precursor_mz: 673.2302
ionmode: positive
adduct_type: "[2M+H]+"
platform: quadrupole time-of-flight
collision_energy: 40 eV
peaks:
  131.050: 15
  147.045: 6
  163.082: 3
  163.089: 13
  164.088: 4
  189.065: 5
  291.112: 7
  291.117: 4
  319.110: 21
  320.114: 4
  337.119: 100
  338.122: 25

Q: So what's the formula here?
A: C19H16N2O4
Q: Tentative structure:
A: C1(=O)CCc2cc(NC(=O)C3Cc4ccccc4C(=O)O3)ccc2N1
Q: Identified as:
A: 1-oxo-N-(2-oxo-1,2,3,4-tetrahydroquinolin-6-yl)-3,4-dihydro-1H-2-benzopyran-3-carboxamide
